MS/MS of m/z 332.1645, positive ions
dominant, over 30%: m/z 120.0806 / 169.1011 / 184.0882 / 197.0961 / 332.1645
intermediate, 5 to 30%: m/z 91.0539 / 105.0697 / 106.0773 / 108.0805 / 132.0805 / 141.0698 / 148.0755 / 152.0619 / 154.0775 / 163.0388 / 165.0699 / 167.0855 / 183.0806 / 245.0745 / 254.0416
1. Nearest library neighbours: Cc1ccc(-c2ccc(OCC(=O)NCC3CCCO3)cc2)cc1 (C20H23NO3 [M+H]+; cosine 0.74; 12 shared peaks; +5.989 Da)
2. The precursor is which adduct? [M+H]+
3. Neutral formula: C22H21NO2
4. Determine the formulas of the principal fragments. 197.0961 C14H13O+, 184.0882 C13H12O+, 169.1011 C13H13+, 154.0775 C12H10+, 120.0806 C8H10N+
5. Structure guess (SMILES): Cc1ccc(-c2ccc(OCC(=O)Nc3cccc(C)c3)cc2)cc1
6. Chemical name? N-(3-methylphenyl)-2-[4-(4-methylphenyl)phenoxy]acetamide
7. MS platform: Orbitrap ID-X
8. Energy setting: stepped or merged NCE 20/30/60
